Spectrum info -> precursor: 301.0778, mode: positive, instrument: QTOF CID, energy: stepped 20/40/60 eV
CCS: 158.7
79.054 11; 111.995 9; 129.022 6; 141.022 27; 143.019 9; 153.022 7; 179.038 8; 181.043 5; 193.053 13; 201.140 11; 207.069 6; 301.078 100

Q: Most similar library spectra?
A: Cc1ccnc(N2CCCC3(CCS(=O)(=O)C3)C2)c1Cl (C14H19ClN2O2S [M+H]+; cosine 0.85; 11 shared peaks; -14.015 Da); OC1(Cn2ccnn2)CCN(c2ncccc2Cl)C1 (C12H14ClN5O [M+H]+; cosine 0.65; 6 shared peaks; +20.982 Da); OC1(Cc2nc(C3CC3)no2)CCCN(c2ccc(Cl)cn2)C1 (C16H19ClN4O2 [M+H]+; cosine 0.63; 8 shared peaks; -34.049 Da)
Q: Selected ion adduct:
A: [M+H]+
Q: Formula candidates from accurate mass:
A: C13H17ClN2O2S (+2.0 ppm), C12H19Cl2FO3 (+3.3 ppm), C9H16O11 (+4.2 ppm), C11H13F5N2S (-4.8 ppm), C14H15F2O3P (-7.2 ppm); 55 CHNOPSFCl formulas within 10 ppm
Q: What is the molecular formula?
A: C13H17ClN2O2S
Q: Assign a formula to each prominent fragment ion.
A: 207.069 C11H12ClN2+; 201.140 C13H17N2+; 193.053 C10H10ClN2+; 179.038 C9H8ClN2+; 153.022 C7H6ClN2+; 141.022 C6H6ClN2+; 111.995 C5H3ClN+; 79.054 C6H7+
Q: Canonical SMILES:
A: C1CCN(c2ncccc2Cl)CC12CCS(=O)(=O)C2
